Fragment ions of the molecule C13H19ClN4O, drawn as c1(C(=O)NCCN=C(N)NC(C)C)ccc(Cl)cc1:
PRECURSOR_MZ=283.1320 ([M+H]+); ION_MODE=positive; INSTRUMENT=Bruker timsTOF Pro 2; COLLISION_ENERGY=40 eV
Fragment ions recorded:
111.0003: 131 C6H4Cl+
138.9953: 1000 C7H4ClO+
182.0375: 728 C9H9ClNO+
